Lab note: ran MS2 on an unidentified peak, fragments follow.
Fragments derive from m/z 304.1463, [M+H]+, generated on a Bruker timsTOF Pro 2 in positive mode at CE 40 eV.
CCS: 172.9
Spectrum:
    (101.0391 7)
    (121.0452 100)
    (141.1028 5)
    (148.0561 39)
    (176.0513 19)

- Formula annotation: C16H18FN3O2
- Suggested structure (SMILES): C(c1coc(-c2cccc(F)c2)n1)N1CCC(C(N)=O)CC1
